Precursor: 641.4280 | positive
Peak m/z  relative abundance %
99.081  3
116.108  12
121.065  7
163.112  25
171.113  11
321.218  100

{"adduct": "[2M+H]+", "neutral_mass": "320.2100", "formula": "C18H28N2O3", "name": "3-[(2-methyl-4-propoxyphenyl)methyl]-1-(oxepan-4-yl)urea", "smiles": "CCCOc1ccc(CNC(=O)NC2CCCOCC2)c(C)c1", "instrument": "Bruker timsTOF Pro 2", "collision_energy": "stepped 20/40/60 eV", "ccs": "265.8"}
